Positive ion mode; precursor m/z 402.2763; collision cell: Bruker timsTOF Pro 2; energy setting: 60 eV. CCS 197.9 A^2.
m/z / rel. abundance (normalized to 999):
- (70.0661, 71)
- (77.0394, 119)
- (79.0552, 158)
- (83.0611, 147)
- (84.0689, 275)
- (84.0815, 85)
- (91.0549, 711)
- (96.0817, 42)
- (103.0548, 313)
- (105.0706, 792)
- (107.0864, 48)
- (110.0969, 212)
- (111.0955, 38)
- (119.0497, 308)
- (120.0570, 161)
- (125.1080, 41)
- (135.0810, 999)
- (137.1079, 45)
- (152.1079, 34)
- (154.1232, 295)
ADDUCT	[M+H]+
NEUTRAL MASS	401.2678
PRECURSOR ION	C23H36N3O3+
FRAGMENTS	154.1232 C9H16NO+; 135.0810 C9H11O+; 119.0497 C8H7O+; 110.0969 C7H12N+; 105.0706 C8H9+; 103.0548 C8H7+; 91.0549 C7H7+; 84.0689 C4H8N2+
DIAGNOSTIC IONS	91.0549 = benzyl/tropylium, 84.0815 = tetrahydropyridinium (piperidine type), 77.0394 = phenyl
FORMULA	C23H35N3O3
RDBE	8
GROUPS	lactam; methoxy; tertiary amine; benzene ring; piperazine
SMILES	COCc1ccc(CN2CCN(C3CCCN(C4CCOCC4)C3=O)CC2)cc1
